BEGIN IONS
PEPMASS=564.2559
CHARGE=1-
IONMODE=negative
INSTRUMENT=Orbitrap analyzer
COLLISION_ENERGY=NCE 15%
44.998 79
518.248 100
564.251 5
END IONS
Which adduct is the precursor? [M+HCOO]-
Formula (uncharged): C25H32F3N7O2
Label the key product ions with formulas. 518.248 C25H31F3N7O2-
Inferred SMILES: CC(=O)N1CCN(CCOc2ccc(C3CCN(C4=Nn5c(nnc5C(F)(F)F)CC4)CC3)cc2)CC1
